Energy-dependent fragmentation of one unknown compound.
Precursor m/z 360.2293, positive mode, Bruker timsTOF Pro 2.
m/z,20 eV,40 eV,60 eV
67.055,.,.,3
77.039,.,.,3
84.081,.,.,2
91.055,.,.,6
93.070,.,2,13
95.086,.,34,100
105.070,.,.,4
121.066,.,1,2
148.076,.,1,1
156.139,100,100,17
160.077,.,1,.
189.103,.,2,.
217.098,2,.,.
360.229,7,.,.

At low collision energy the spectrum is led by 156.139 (C9H18NO+); at high energy, 95.086 (C7H11+) takes over.
Q: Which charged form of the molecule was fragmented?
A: [M+H]+
Q: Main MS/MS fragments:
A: 156.139 C9H18NO+; 95.086 C7H11+; 93.070 C7H9+
Q: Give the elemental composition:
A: C20H29N3O3
Q: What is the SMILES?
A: Cc1cc(C)cc(OCc2noc(CN(C)C3CCC(CO)CC3)n2)c1
